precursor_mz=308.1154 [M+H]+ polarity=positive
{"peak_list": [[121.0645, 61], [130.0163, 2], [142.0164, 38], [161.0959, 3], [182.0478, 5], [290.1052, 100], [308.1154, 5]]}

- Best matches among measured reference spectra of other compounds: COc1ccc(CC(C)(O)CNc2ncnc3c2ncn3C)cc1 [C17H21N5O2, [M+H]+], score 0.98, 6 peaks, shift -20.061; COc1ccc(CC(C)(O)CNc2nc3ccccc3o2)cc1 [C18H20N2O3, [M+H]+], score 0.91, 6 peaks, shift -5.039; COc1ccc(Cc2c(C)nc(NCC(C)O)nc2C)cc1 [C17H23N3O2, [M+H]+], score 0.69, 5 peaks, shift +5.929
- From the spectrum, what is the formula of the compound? C15H18ClN3O2
- Deduced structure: COc1ccc(CC(C)(O)CNc2ncc(Cl)cn2)cc1
- MS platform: Orbitrap ID-X
- CE: 15% (normalized)
